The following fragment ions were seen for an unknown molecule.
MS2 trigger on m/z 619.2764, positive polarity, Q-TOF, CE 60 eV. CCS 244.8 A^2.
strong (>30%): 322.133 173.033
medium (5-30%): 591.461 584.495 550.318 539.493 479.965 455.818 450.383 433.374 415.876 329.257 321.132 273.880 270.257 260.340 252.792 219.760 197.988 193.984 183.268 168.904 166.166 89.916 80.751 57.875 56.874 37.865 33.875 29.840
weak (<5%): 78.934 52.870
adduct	[2M+Na]+
formula	C16H18N4O2
smiles	c1(C)[nH]c(=O)c(C(=O)NC(c2ccncc2)C2CC2)nc1C
